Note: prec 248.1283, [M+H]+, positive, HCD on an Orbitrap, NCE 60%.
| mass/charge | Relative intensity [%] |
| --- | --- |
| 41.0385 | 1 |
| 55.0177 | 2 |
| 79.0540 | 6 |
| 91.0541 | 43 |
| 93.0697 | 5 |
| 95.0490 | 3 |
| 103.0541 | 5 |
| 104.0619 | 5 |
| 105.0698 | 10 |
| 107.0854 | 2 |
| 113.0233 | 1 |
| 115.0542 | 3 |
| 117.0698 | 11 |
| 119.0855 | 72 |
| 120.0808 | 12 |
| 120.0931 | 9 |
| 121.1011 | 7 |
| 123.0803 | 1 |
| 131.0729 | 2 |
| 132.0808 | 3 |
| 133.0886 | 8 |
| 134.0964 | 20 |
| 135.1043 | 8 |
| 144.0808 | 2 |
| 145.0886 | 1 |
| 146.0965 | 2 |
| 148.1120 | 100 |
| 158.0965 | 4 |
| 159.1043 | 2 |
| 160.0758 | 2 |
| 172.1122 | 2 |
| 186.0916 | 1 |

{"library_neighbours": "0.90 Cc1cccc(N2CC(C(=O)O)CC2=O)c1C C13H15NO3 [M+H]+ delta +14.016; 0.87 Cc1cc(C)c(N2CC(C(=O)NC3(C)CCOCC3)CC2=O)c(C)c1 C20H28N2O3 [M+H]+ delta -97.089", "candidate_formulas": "C14H17NO3 (+0.7 ppm), C12H19F2NS (+1.6 ppm), C7H17N7OS (-2.0 ppm), C9H18ClN5O (+4.2 ppm); 6 CHNOPSFCl formulas within 5 ppm", "formula": "C14H17NO3", "smiles": "Cc1cc(C)c(N2CC(C(=O)O)CC2=O)c(C)c1"}
